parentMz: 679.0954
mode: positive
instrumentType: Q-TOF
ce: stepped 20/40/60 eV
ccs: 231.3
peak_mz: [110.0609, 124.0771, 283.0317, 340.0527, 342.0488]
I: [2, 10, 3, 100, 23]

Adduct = [2M+H]+
Neutral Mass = 339.0444
Formula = C14H14ClN3O3S
Fragments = 124.0771 C7H10NO+
Smiles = N#Cc1c(Cl)cccc1S(=O)(=O)N1CCCC2C(=O)NCC21
Name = 2-{[(4aR,7aS)-5-oxo-octahydro-1H-pyrrolo[3,4-b]pyridin-1-yl]sulfonyl}-6-chlorobenzonitrile
